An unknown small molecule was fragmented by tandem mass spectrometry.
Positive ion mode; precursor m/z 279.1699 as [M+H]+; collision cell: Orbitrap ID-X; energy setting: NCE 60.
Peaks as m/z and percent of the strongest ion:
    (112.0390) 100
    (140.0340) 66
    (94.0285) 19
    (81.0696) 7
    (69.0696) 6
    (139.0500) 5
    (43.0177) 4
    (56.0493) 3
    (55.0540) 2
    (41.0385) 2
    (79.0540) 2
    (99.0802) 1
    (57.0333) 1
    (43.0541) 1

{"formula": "C15H22N2O3", "smiles": "CC(C)Oc1cccc(C(=O)NC2(C)CCOCC2)n1"}
